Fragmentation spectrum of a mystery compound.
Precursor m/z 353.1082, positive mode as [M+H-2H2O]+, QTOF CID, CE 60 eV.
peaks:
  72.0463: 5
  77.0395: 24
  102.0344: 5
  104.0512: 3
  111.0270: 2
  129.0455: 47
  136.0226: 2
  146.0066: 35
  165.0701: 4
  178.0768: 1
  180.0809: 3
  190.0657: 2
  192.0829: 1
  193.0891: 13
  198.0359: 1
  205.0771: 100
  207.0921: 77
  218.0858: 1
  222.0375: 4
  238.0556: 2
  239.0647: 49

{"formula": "C20H18F2N2O4", "smiles": "CNC(=O)CN(Cc1ccc(C(F)F)cc1)C(=O)c1cccc2c1OC(=O)C2"}
